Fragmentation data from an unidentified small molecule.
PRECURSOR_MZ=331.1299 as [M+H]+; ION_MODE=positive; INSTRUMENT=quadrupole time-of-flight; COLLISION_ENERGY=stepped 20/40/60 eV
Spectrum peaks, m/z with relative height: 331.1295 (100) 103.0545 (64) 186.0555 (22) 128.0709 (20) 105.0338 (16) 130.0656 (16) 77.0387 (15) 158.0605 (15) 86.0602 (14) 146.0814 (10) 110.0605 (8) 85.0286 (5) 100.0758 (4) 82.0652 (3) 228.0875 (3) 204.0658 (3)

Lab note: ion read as [M+H]+, so M = 331.1299 - 1.0073 = 330.1226 Da.
At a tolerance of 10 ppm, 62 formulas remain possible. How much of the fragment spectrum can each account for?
C10H18N8O3S +1.1 ppm, 100%
C17H18N2O5 +3.2 ppm, 100%
C15H15FN6O2 -4.3 ppm, 94%
C16H19N4O2P -5.9 ppm, 93%
Tie-break: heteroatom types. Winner C17H18N2O5 (+3.2 ppm, RDBE 10); runner-up C10H18N8O3S needs more element kinds.
Key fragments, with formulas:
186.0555 C11H8NO2+, loss of C6H11NO3
158.0605 C10H8NO+, loss of C7H11NO4
146.0814 C6H12NO3+, loss of C11H7NO2
130.0656 C9H8N+, loss of C8H11NO5
128.0709 C6H10NO2+, loss of C11H9NO3
86.0602 C4H8NO+, loss of C13H11NO4
77.0387 C6H5+, loss of C11H14N2O5; phenyl
Pieces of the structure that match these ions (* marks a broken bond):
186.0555 *C(=O)Cc1coc(-c2ccccc2)n1
158.0605 *Cc1coc(-c2ccccc2)n1
146.0814 *N1CCOC(CC(=O)O)C1
86.0602 *C1CN(*)CCO1
Pretty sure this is c1ccccc1-c1nc(CC(=O)N2CCOC(CC(=O)O)C2)co1 - formula checks out as C17H18N2O5.
